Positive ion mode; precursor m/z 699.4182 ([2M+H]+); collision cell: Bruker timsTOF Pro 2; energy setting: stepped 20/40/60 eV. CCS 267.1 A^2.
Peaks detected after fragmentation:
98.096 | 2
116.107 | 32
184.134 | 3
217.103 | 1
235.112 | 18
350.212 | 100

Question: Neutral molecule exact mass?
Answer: 349.2042
Question: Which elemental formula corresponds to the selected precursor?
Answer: C46H55N2O4+
Question: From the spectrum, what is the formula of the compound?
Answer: C23H27NO2
Question: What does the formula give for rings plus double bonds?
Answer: 11
Question: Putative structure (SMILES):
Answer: O=C(CCCc1ccc2c(c1)-c1ccccc1C2)N1CCC(CO)CC1
Question: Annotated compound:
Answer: 4-(9H-fluoren-3-yl)-1-[4-(hydroxymethyl)piperidin-1-yl]butan-1-one
